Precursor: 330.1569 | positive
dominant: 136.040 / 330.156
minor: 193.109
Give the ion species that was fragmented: [M+H]+. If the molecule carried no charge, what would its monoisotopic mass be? 329.1488. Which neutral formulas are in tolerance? C13H20FN5O4 (-0.9 ppm), C16H19N5O3 (+2.5 ppm), C16H22ClF2N3 (+7.9 ppm), C13H29ClNO4P (-8.0 ppm), C14H29Cl2NO3 (-8.6 ppm); 41 CHNOPSFCl formulas within 10 ppm. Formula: C16H19N5O3. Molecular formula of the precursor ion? C16H20N5O3+. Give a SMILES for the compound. COc1ccnc(N2CCN(C(=O)c3ccc(=O)n(C)c3)CC2)n1. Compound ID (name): 5-[4-(4-methoxypyrimidin-2-yl)piperazine-1-carbonyl]-1-methyl-1,2-dihydropyridin-2-one. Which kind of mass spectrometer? Bruker timsTOF Pro 2. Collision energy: 20 eV. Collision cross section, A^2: 178.3.
